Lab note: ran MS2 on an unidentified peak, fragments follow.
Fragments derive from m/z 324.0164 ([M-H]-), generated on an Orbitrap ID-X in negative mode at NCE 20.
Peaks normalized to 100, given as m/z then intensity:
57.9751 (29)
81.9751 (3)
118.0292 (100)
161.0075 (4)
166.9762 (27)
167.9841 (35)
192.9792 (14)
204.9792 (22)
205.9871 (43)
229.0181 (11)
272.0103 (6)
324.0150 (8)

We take [M-H]-, so the intact neutral weighs 324.0164 + 1.0073 = 325.0237 Da.
Elemental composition C12H6F3N5OS (-2.6 ppm, RDBE 11), picked from 47 formulas within 5 ppm.
Top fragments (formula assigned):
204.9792 C5F3N4S-, loss of C7H5NO
192.9792 C4F3N4S-, loss of C8H5NO
118.0292 C7H4NO-, loss of C5HF3N4S
It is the C12H6F3N5OS compound drawn as FC(F)(F)c1nnc2sc(Cc3noc4ccccc34)nn12.
